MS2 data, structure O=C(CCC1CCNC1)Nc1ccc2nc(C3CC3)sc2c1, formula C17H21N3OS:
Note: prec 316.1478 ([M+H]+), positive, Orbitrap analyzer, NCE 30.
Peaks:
   peak_mz  Intensity
=====================
   82.0651         50
  126.0913        100
  191.0639         70
  217.0798          5
  316.1483         12
